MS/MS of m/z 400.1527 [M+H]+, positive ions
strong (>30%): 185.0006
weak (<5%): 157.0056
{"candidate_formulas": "C19H26ClNO6 (+1.4 ppm), C11H23FN7O6P (+5.7 ppm), C17H25F4NO3S (-9.3 ppm); 124 CHNOPSFCl formulas within 10 ppm", "formula": "C19H26ClNO6", "fragments": "185.0006 C8H6ClO3+; 157.0056 C7H6ClO2+", "smiles": "COc1cc(C(=O)N(CCC(=O)O)C2CCOCC2)cc(Cl)c1OC(C)C", "instrument": "Bruker timsTOF Pro 2", "collision_energy": "40 eV", "ccs": "196.3"}
